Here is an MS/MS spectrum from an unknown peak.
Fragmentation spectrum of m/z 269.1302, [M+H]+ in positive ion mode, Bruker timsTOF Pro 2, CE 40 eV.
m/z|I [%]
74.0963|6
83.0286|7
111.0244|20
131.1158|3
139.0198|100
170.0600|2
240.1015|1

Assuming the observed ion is [M+H]+, M is 269.1302 - 1.0073 = 268.1229 Da.
Even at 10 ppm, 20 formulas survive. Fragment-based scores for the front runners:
C13H17FN2O3 +2.2 ppm, 97%
C13H20N2O2S -6.1 ppm, 82%
C16H16N2O2 +6.5 ppm, 93%
C11H17ClN6 +9.7 ppm, 81%
In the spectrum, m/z 83.0286 is attributed to C5H4F+ from C13H17FN2O3, which C16H16N2O2 cannot reproduce.
Consensus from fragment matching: C13H17FN2O3 (+2.2 ppm error, RDBE 6).
Product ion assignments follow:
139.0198 C7H4FO2+, loss of C6H14N2O
111.0244 C6H4FO+, loss of C7H14N2O2
83.0286 C5H4F+, loss of C8H14N2O3
74.0963 C4H12N+, loss of C9H6FNO3
These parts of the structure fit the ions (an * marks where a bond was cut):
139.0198 *C(=O)c1cc(F)ccc1O
111.0244 *c1cc(F)ccc1O
74.0963 *NCC(C)C
The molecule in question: 2-[(5-fluoro-2-hydroxyphenyl)formamido]-N-(2-methylpropyl)acetamide (C13H17FN2O3), SMILES CC(C)CNC(=O)CNC(=O)c1cc(F)ccc1O.
